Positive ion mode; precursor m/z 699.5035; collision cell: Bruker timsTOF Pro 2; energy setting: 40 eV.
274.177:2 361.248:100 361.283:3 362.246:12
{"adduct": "[2M+Na]+", "formula": "C19H34N2O3", "rdbe": "4"}
